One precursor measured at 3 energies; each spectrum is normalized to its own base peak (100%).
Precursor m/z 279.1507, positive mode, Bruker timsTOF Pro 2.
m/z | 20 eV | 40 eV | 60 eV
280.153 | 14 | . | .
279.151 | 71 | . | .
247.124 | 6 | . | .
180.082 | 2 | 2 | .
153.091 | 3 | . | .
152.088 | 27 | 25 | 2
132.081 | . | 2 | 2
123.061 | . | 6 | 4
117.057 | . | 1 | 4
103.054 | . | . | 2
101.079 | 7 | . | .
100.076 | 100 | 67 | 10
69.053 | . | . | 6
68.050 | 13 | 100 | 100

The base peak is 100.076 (C5H10NO+) when the collision energy is low and 68.050 (C4H6N+) when it is high.
- Adduct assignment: [M+H]+
- Key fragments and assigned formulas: 152.088 C9H11FN+; 100.076 C5H10NO+; 68.050 C4H6N+
- What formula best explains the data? C15H19FN2O2
- Give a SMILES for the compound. COC1CNC(C(=O)N2CCc3cc(F)ccc3C2)C1
